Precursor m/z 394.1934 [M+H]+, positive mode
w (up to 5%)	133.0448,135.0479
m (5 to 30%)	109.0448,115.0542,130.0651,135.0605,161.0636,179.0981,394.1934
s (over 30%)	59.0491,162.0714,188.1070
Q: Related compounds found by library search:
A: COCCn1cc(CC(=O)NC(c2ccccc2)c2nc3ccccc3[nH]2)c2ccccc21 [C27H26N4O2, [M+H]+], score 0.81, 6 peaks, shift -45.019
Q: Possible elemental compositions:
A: C23H24FN3O2 (+2.2 ppm), C13H31ClF2N5O2P (-2.7 ppm), C15H28F5N3OS (-3.1 ppm), C17H32ClF4NS (-4.8 ppm); 39 CHNOPSFCl formulas within 5 ppm
Q: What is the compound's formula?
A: C23H24FN3O2
Q: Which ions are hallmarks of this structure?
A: 130.0651 = indolylmethyl (quinolinium), 109.0448 = fluorobenzyl
Q: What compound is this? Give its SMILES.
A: COCCn1cc(CC(=O)NCCc2c[nH]c3ccc(F)cc23)c2ccccc21
Q: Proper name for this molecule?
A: N-[2-(5-fluoro-1H-indol-3-yl)ethyl]-2-[1-(2-methoxyethyl)-1H-indol-3-yl]acetamide
Q: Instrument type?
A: Orbitrap ID-X, MSn scans merged into one pseudo-MS2
Q: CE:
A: stepped or merged NCE 20/30/40/60
